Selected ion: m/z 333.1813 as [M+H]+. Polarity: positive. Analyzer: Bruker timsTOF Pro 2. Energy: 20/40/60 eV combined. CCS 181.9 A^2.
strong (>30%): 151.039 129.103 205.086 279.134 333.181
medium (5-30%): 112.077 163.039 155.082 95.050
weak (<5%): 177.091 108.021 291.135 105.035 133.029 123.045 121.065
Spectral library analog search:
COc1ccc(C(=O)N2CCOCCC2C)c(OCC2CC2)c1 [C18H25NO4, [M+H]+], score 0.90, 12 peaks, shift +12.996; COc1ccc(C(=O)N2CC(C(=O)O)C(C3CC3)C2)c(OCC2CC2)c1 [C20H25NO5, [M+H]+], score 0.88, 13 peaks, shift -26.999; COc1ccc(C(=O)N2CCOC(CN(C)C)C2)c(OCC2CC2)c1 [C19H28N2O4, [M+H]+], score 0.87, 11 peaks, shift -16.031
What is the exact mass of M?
332.1736
Deduce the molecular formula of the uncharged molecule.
C18H24N2O4
Assign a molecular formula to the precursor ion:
C18H25N2O4+
What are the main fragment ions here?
279.134 C14H19N2O4+; 205.086 C12H13O3+; 163.039 C9H7O3+; 155.082 C7H11N2O2+; 151.039 C8H7O3+; 129.103 C6H13N2O+; 112.077 C6H10NO+; 95.050 C6H7O+
Diagnostic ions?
105.035 = benzoyl
What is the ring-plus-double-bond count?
8
Proposed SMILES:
COc1ccc(C(=O)N2CCC(CC(N)=O)C2)c(OCC2CC2)c1
